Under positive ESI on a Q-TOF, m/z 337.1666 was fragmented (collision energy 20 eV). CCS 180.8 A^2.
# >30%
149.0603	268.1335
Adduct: [M+H]+
Candidate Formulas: C19H20N4O2 (+2.1 ppm), C19H28OS2 (+3.5 ppm), C18H24O6 (+6.1 ppm); 44 CHNOPSFCl formulas within 10 ppm
Formula: C19H20N4O2
Precursor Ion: C19H21N4O2+
Rdbe: 12
Groups: amide; methoxy; benzene ring
Smiles: COc1ccc(C)cc1C(=O)NC(Cn1cncn1)c1ccccc1
Name: 2-methoxy-5-methyl-N-[1-phenyl-2-(1H-1,2,4-triazol-1-yl)ethyl]benzamide
